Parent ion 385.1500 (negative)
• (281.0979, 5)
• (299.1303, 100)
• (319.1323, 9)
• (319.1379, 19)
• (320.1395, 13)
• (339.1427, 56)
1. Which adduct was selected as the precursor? [M+HCOO]-
2. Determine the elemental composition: C16H19F3N4O
3. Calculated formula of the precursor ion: C17H20F3N4O3-
4. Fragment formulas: 339.1427 C16H18F3N4O-; 319.1379 C16H17F2N4O-; 299.1303 C16H16FN4O-
5. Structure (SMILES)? CC(=O)Nc1c(C)ccc(NCc2nccn2CC(F)(F)F)c1C
6. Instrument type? Bruker timsTOF Pro 2
7. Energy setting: 20 eV
8. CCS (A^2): 186.8
